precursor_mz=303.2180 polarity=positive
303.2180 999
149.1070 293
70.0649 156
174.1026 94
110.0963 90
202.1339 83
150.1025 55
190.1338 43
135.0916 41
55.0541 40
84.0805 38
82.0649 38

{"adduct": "[M+H]+", "candidate_formulas": "C17H26N4O (+0.2 ppm), C14H27FN4O2 (-3.6 ppm), C12H26F4N4 (+4.5 ppm), C16H30O5 (+4.6 ppm); 5 CHNOPSFCl formulas within 5 ppm", "formula": "C17H26N4O", "fragments": "202.1339 C12H16N3+; 190.1338 C11H16N3+; 174.1026 C10H12N3+; 150.1025 C8H12N3+; 149.1070 C9H13N2+; 135.0916 C8H11N2+; 110.0963 C7H12N+; 70.0649 C4H8N+", "groups": "tertiary amine; pyrrolidine; pyrimidine", "smiles": "c1nc2c(c(NC3CCN(C4CCOCC4)C3)n1)CCCC2", "instrument": "Orbitrap ID-X", "collision_energy": "NCE 20/30/60 merged"}
